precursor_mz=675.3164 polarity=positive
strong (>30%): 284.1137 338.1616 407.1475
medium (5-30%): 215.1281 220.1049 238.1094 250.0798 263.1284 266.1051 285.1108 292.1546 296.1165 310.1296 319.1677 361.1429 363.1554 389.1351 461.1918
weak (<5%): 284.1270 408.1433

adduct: [2M+H]+
formula: C18H19N5O2
precursor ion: C36H39N10O4+
fragments: 338.1616 C18H20N5O2+, 310.1296 C16H16N5O2+, 284.1137 C14H14N5O2+, 266.1051 C14H12N5O+, 238.1094 C13H12N5+
name: 6-[2-(1-cyclobutyl-1H-pyrazol-4-yl)ethenyl]-1,3-dimethyl-1H-pyrazolo[3,4-b]pyridine-4-carboxylic acid
smiles: Cc1nn(C)c2nc(C=Cc3cnn(C4CCC4)c3)cc(C(=O)O)c12
instrument: Bruker timsTOF Pro 2
collision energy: 60 eV
ccs: 267.4
